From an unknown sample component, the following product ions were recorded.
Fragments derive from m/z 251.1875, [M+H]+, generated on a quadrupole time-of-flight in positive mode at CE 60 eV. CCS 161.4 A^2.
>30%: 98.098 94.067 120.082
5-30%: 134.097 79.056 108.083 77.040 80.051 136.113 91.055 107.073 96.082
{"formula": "C13H22N4O", "smiles": "OC1(CN2CCC(Cn3cncn3)CC2)CCC1"}
